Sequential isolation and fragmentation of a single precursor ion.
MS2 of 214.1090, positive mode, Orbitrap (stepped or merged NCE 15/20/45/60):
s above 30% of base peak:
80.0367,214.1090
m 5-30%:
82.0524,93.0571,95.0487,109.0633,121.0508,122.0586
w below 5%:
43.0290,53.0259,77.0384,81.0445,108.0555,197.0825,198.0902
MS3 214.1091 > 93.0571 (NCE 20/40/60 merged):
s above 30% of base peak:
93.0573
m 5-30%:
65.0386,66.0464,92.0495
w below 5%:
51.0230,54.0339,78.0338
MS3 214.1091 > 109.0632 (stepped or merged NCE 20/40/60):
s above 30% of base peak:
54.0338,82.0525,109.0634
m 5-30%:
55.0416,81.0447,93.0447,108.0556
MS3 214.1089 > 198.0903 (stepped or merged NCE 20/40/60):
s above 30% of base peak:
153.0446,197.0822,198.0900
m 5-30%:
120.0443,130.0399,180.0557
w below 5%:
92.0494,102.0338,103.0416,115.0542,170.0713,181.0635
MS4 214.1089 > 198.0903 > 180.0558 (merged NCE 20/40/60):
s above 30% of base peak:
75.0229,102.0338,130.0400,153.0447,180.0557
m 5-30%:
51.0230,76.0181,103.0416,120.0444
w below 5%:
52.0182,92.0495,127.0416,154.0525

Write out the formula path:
C11H12N5+ -(C6H5N2)-> C5H7N3+
C11H12N5+ -(H2N)-> C11H10N4+ -(H4N)-> C11H6N3+
Adduct	[M+H]+
Formula	C11H11N5
Class	Aminopyridines and derivatives
Smiles	Nc1ccc(N=Nc2ccccc2)c(N)n1
Name	phenazopyridine
